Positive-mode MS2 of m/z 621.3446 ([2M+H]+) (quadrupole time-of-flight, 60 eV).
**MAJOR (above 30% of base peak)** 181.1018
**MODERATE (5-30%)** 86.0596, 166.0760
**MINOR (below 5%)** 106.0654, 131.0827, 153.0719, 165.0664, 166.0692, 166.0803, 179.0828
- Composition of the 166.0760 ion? C13H10+
- Which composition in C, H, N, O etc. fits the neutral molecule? C19H22N2O2
- Does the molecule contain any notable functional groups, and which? amide; secondary amine; benzene ring; morpholine
- Compound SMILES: CC(NC(=O)C1COCCN1)c1ccc(-c2ccccc2)cc1
